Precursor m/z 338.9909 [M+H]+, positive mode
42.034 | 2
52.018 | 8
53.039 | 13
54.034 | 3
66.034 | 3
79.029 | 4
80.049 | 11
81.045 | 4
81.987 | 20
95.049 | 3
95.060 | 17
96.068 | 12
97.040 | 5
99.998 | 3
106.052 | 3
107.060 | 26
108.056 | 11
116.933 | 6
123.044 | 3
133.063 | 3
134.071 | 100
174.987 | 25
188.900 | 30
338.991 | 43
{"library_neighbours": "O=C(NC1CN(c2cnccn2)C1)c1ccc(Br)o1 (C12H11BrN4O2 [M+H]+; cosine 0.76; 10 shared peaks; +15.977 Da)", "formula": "C12H11BrN4OS", "smiles": "O=C(NC1CN(c2cnccn2)C1)c1cc(Br)cs1", "name": "4-bromo-N-[1-(pyrazin-2-yl)azetidin-3-yl]thiophene-2-carboxamide", "instrument": "Orbitrap ID-X, MSn scans merged into one pseudo-MS2", "collision_energy": "stepped or merged NCE 20/30/40/60"}
